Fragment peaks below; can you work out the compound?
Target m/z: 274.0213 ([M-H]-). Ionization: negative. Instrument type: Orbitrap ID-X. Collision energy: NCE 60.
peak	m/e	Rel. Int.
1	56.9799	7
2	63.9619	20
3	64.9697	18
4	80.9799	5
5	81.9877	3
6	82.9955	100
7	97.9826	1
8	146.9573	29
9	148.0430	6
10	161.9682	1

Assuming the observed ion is [M-H]-, M is 274.0213 + 1.0073 = 275.0286 Da.
Candidate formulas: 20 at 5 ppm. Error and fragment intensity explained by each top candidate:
C10H13NO4S2 -0.1 ppm, 100%
C7H11F2NO6S +3.9 ppm, 100%
C7H14FNO5S2 -4.2 ppm, 98%
Tied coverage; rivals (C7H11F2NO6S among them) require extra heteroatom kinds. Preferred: C10H13NO4S2, -0.1 ppm, RDBE 5.
Proposed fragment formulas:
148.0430 C5H10NO2S-, loss of C5H2O2S
146.9573 C4H3O2S2-, loss of C6H9NO2
82.9955 C4H3S-, loss of C6H9NO4S
64.9697 HO2S-, loss of C10H11NO2S
63.9619 O2S-, loss of C10H12NO2S
Assigned: 4-(piperidine-1-sulfonyl)thiophene-2-carboxylic acid / C10H13NO4S2 / O=C(O)c1cc(S(=O)(=O)N2CCCCC2)cs1
